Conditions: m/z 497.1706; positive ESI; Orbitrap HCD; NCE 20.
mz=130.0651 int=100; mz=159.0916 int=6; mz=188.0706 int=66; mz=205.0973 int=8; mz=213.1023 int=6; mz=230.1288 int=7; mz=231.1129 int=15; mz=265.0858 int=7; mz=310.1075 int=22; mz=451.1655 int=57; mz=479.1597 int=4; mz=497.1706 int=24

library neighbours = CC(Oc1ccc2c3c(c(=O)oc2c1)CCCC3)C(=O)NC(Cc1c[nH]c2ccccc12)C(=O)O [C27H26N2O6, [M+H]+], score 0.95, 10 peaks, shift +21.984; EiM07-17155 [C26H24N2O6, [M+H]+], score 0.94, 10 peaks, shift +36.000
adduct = [M+H]+
candidate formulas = C17H31Cl2N8O3P (-0.1 ppm), C29H24N2O6 (-0.2 ppm), C17H22ClF5N10 (-0.9 ppm), C27H24ClF3N4 (-1.7 ppm); 198 CHNOPSFCl formulas within 5 ppm
formula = C29H24N2O6
precursor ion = C29H25N2O6+
name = EiM07-19711
smiles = CC(Oc1ccc2c(-c3ccccc3)cc(=O)oc2c1)C(=O)NC(Cc1c[nH]c2ccccc12)C(=O)O
